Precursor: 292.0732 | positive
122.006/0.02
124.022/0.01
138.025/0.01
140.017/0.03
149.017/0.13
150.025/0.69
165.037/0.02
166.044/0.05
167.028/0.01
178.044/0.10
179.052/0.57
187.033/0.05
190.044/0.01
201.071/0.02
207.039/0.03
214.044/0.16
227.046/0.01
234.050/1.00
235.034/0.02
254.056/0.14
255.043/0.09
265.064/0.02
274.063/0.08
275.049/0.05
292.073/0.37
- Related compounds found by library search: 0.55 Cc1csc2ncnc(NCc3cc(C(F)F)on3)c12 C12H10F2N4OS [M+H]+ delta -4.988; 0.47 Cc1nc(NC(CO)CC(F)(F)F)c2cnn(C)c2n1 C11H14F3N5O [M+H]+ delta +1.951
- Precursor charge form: [M+H]+
- So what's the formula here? C11H12F3N3OS
- Note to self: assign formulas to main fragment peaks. 275.049 C11H10F3N2OS+, 274.063 C11H11F3N3S+, 255.043 C11H9F2N2OS+, 187.033 C10H7N2S+, 166.044 C7H8N3S+, 149.017 C7H5N2S+
- Which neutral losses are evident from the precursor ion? H3N (ammonia) to 275.049, H2O (water) to 274.063
- Annotated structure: c1sc2ncnc(NCC(C)(O)C(F)(F)F)c2c1C
- MS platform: Bruker timsTOF Pro 2
- Energy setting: 40 eV
